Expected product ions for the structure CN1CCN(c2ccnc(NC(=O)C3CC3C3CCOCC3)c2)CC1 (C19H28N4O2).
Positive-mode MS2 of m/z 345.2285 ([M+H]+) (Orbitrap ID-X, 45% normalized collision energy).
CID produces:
79.0542 3
109.0649 2
135.0804 3
136.0871 2
136.0997 3
176.1186 9
193.1450 100
194.1290 32
219.1245 19
231.1610 3
247.1558 5
297.2081 3
315.2185 4
327.2184 5
345.2289 22
